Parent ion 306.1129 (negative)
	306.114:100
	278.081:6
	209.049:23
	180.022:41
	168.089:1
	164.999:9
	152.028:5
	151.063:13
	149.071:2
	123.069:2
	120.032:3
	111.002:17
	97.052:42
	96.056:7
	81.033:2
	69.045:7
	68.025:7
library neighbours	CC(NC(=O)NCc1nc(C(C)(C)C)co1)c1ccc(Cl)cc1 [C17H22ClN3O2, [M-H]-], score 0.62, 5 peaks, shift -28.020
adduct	[M-H]-
candidate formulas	C14H18ClN5O (+0.6 ppm), C13H23Cl2N3O (-5.3 ppm), C12H22NO6P (+5.5 ppm), C15H21N3S2 (+8.1 ppm); 40 CHNOPSFCl formulas within 10 ppm
formula	C14H18ClN5O
fragments	209.049 C10H10ClN2O-, 180.022 C9H7ClNO-, 97.052 C3H5N4-
name	1-[(1R)-1-(4-chlorophenyl)ethyl]-3-[(1-ethyl-1H-1,2,4-triazol-5-yl)methyl]urea
smiles	CCn1ncnc1CNC(=O)NC(C)c1ccc(Cl)cc1
instrument	Bruker timsTOF Pro 2
collision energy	20/40/60 eV combined
ccs	172.9
